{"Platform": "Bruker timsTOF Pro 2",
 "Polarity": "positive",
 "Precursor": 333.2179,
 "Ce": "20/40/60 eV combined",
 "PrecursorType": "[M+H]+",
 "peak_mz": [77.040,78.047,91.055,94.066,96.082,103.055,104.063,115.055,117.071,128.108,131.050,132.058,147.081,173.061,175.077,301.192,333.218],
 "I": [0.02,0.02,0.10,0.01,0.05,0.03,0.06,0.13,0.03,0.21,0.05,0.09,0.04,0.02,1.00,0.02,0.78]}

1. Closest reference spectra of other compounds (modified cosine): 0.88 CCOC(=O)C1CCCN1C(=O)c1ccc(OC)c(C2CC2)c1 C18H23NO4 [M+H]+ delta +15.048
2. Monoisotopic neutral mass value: 332.2100
3. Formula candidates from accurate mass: C12H28N8OS (-0.2 ppm), C19H28N2O3 (+1.9 ppm), C13H29N6O2P (+5.0 ppm), C14H28F4N2O2 (+5.8 ppm), C19H28F4 (-6.3 ppm); 19 CHNOPSFCl formulas within 10 ppm
4. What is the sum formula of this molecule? C19H28N2O3
5. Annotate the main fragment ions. 175.077 C11H11O2+; 132.058 C9H8O+; 131.050 C9H7O+; 128.108 C7H14NO+; 115.055 C9H7+; 104.063 C8H8+; 96.082 C6H10N+; 91.055 C7H7+
6. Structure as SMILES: COc1ccc(C(=O)N(C)CC2CC(OC)CN2C)cc1C1CC1
